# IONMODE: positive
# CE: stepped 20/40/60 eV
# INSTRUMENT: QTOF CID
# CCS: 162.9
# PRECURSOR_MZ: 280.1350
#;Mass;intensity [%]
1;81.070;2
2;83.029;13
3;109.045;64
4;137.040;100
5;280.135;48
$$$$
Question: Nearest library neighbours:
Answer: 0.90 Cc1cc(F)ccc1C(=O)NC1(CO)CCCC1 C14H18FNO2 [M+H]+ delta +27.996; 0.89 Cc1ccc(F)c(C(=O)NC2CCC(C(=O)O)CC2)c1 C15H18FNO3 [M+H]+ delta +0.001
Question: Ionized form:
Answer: [M+H]+
Question: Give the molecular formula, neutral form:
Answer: C15H18FNO3
Question: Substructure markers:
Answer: 109.045 = fluorobenzyl
Question: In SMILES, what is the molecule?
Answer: N1(C(=O)c2cccc(F)c2C)CCC(CC(=O)O)CC1
